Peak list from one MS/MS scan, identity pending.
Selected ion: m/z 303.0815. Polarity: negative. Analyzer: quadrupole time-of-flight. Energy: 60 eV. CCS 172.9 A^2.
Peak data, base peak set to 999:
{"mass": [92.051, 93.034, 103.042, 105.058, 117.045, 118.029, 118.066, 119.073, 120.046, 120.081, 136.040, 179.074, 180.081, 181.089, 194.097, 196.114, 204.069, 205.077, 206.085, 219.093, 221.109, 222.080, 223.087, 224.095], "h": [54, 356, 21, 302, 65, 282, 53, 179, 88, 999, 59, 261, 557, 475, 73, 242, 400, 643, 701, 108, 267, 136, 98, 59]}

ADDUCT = [M-H]-
NEUTRAL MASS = 304.0882
PRECURSOR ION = C15H15N2O3S-
FORMULA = C15H16N2O3S
NAME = 4-[(3-ethylphenyl)sulfamoyl]benzamide
SMILES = CCc1cccc(NS(=O)(=O)c2ccc(C(N)=O)cc2)c1
